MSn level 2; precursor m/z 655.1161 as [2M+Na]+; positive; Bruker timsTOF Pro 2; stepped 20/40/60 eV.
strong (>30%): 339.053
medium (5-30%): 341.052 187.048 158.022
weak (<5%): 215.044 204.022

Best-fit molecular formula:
C14H12N4O3S
Suggested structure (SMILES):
Cc1ccc(C(=O)NCc2nc(-c3ccsc3)no2)c(=O)[nH]1
Proposed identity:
6-methyl-2-oxo-N-{[3-(thiophen-3-yl)-1,2,4-oxadiazol-5-yl]methyl}-1,2-dihydropyridine-3-carboxamide
